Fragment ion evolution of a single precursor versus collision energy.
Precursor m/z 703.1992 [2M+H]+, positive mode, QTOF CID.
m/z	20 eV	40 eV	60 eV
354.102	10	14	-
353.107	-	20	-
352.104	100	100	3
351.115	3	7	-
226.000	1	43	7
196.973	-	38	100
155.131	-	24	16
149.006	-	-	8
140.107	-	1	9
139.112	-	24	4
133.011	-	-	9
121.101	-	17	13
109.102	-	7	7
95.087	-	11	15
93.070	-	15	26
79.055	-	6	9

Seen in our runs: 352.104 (C17H22NO3S2+) tops the low-energy scan, 196.973 (C8H5O2S2+) tops the high-energy scan.
Question: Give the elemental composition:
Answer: C17H21NO3S2
Question: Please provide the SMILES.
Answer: O=S(=O)(NCC1CCOC2(CCC2)C1)c1csc2ccccc12
Question: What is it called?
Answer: N-({5-oxaspiro[3.5]nonan-8-yl}methyl)-1-benzothiophene-3-sulfonamide
